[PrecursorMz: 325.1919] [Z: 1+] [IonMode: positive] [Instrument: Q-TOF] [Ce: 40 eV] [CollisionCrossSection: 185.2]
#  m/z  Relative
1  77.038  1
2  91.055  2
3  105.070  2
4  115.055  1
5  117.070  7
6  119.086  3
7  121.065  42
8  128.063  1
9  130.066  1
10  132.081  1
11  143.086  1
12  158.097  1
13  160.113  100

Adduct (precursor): [M+H]+. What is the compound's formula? C20H24N2O2. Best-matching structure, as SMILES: COc1ccc(CNC(=O)C(C)N2CCc3ccccc3C2)cc1.
